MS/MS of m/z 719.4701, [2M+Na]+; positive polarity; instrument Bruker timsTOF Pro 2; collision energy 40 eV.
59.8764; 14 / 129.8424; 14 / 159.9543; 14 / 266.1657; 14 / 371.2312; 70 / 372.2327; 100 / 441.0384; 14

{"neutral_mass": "348.2413", "formula": "C20H32N2O3", "fragments": "371.2312 C20H32N2NaO3+"}
